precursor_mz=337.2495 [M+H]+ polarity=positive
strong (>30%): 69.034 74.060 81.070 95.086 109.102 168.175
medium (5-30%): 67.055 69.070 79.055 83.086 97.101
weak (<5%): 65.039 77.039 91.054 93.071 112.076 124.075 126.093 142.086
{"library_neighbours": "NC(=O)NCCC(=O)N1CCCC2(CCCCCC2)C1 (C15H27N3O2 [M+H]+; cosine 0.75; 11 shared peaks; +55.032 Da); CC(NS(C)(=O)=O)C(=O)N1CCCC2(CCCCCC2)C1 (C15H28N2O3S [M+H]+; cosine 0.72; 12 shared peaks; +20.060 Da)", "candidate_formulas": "C17H37O4P (-2.1 ppm), C18H37ClO3 (-2.7 ppm), C19H32N2O3 (+2.8 ppm), C19H35ClF2 (+8.0 ppm); 15 CHNOPSFCl formulas within 10 ppm", "formula": "C19H32N2O3", "fragments": "168.175 C11H22N+; 109.102 C8H13+; 95.086 C7H11+; 83.086 C6H11+; 81.070 C6H9+; 74.060 C3H8NO+; 69.034 C4H5O+; 67.055 C5H7+", "smiles": "C(C)(O)C(NC(=O)C1CC1)C(=O)N1CCCC2(CCCCCC2)C1", "name": "N-(1-{2-azaspiro[5.6]dodecan-2-yl}-3-hydroxy-1-oxobutan-2-yl)cyclopropanecarboxamide", "instrument": "Bruker timsTOF Pro 2", "collision_energy": "60 eV", "ccs": "183.7"}
